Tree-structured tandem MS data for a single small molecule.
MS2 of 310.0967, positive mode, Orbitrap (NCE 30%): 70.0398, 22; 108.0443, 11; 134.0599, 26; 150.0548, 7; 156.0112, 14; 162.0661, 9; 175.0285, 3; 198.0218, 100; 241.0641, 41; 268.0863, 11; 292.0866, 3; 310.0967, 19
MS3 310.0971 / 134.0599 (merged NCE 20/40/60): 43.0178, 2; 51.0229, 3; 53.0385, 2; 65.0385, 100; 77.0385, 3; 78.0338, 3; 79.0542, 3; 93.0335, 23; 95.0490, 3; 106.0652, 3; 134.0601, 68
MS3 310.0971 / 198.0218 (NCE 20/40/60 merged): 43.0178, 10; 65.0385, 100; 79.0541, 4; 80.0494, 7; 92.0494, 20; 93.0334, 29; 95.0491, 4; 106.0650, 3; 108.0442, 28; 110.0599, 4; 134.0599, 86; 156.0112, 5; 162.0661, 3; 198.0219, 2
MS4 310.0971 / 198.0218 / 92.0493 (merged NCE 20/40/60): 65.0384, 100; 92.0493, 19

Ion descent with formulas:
C12H16N5O3S+, minus C4H8N4O2S gives C8H8NO+
C12H16N5O3S+, minus C4H8N4 gives C8H8NO3S+, minus C2H2O3S gives C6H6N+
ADDUCT	[M+H]+
FORMULA	C12H15N5O3S
SMILES	O=S(=O)(NCCn1cncn1)c1ccc(NC(C)=O)cc1
